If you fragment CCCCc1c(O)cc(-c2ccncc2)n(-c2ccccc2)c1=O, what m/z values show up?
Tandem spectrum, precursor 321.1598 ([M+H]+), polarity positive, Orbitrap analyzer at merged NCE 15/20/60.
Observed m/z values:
LOW ABUNDANCE (0-5%):
173.0708 [C10H9N2O+] 195.0914 [C13H11N2+] 197.0601 [C13H9O2+] 278.1053 [C17H14N2O2+]
LESS ABUNDANT (5-30%):
185.0709 [C11H9N2O+] 221.1074 [C15H13N2+] 223.0866 [C14H11N2O+] 249.1023 [C16H13N2O+] 250.1100 [C16H14N2O+] 277.0975 [C17H13N2O2+]
ABUNDANT (30-100%):
321.1597 [C20H21N2O2+]
